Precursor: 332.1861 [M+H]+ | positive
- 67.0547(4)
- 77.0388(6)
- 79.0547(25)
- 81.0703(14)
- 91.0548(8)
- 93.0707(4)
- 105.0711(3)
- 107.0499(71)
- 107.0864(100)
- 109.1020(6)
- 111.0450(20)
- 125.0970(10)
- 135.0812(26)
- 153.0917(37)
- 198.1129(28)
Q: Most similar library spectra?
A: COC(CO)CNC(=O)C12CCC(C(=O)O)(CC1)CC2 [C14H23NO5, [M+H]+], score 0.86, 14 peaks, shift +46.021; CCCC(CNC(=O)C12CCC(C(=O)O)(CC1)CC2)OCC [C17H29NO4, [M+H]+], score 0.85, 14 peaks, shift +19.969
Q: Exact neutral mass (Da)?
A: 331.1784
Q: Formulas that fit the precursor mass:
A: C19H25NO4 (+1.4 ppm), C12H22FN7O3 (+6.1 ppm), C9H24ClF2N9 (-7.0 ppm), C14H23F2N5O2 (-9.5 ppm); 27 CHNOPSFCl formulas within 10 ppm
Q: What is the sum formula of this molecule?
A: C19H25NO4
Q: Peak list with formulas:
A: 153.0917 C9H13O2+, 107.0864 C8H11+, 107.0499 C7H7O+
Q: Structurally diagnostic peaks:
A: 91.0548 = benzyl/tropylium; 77.0388 = phenyl
Q: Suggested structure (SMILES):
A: CC(Cc1cccc(O)c1)NC(=O)C12CCC(C(=O)O)(CC1)CC2
Q: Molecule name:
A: 4-{[1-(3-hydroxyphenyl)propan-2-yl]carbamoyl}bicyclo[2.2.2]octane-1-carboxylic acid
Q: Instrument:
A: Bruker timsTOF Pro 2
Q: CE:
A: 40 eV
Q: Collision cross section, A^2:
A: 179.8
